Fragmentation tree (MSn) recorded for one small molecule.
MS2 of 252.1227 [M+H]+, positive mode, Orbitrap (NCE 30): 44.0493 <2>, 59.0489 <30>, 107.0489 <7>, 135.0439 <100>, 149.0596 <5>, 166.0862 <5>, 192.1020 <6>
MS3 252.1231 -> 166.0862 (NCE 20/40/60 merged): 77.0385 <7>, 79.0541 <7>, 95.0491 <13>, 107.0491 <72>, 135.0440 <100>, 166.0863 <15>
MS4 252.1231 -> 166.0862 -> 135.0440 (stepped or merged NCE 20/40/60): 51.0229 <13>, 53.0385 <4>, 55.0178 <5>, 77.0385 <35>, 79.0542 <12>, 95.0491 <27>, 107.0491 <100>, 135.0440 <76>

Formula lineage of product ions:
C13H18NO4+ -(C4H6O2)-> C9H12NO2+ -(CH5N)-> C8H7O2+
- Neutral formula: C13H17NO4
- Structure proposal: COC(C)C(=O)N(C)Cc1ccc(C(=O)O)cc1
